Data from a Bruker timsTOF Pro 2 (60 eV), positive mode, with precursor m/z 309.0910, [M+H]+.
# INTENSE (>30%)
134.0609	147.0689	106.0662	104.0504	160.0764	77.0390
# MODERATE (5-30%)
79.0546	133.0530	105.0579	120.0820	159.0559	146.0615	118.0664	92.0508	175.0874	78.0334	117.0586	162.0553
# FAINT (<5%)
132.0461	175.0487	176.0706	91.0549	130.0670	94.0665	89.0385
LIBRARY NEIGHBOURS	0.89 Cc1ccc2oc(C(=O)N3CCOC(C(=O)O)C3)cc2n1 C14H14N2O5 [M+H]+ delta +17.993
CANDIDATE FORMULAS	C10H19ClF2O6 (-0.3 ppm), C14H16N2O4S (+2.1 ppm), C12H19ClFN2O2P (-6.3 ppm), C8H16ClF3N4O3 (-8.4 ppm); 62 CHNOPSFCl formulas within 10 ppm
FORMULA	C14H16N2O4S
PRECURSOR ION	C14H17N2O4S+
RDBE	8
SMILES	Cc1ccc2oc(C(=O)N3CCS(=O)(=O)CC3C)cc2n1
